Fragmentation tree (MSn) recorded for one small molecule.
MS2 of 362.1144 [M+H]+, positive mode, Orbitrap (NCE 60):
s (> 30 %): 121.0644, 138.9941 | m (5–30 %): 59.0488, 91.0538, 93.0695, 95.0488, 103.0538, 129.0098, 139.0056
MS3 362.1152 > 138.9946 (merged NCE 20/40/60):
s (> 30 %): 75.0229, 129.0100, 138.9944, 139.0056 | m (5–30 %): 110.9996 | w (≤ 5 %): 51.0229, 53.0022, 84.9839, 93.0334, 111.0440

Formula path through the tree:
C19H21ClNO4+ -(C12H17NO3)-> C7H4ClO+
Question: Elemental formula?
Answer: C19H20ClNO4
Question: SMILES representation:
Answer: CC(C)(Oc1ccc(CCNC(=O)c2ccc(Cl)cc2)cc1)C(=O)O
Question: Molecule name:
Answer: bezafibrate
